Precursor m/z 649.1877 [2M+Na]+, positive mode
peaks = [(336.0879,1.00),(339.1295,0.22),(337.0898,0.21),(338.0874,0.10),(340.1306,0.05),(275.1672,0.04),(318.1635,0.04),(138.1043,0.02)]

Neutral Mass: 313.0984
Formula: C14H19NO5S
Fragments: 336.0879 C14H19NNaO5S+
Groups: amide; sulfone; methoxy; benzene ring
Smiles: C1CC(CNC(=O)c2cc(OC)cc(OC)c2)CS1(=O)=O
Instrument: Bruker timsTOF Pro 2
Collision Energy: stepped 20/40/60 eV
Ccs: 244.8
